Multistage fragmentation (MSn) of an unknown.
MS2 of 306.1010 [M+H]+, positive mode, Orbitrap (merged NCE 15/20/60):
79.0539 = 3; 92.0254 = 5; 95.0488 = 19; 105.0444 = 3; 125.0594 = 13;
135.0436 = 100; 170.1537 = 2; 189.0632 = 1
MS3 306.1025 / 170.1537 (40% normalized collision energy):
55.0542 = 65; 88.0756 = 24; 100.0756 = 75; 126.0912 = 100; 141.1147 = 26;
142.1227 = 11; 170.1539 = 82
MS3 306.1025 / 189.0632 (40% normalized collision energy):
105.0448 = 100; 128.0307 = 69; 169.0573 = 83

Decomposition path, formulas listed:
C13H16N5O2S+, minus C5H9OS gives C8H7N5O+
{"formula": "C13H15N5O2S", "smiles": "COc1ccc(C(=O)N2CCSCC2c2nn[nH]n2)cc1"}
